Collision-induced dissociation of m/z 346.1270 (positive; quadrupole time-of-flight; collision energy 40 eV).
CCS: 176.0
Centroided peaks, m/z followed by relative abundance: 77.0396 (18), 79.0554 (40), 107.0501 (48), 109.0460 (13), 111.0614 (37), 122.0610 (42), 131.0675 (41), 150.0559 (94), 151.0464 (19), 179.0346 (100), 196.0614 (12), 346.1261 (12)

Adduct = [M+H]+
Candidate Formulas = C10H22F2N5O2PS (-0.8 ppm), C12H24ClNO8 (+2.0 ppm), C16H18F3NO4 (+2.7 ppm), C22H19NOS (+2.9 ppm); 69 CHNOPSFCl formulas within 10 ppm
Formula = C16H18F3NO4
Smiles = O=C(O)COc1cccc(C(=O)NC2CCCCC2C(F)(F)F)c1
Name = rac-2-(3-{[(1R,2S)-2-(trifluoromethyl)cyclohexyl]carbamoyl}phenoxy)acetic acid
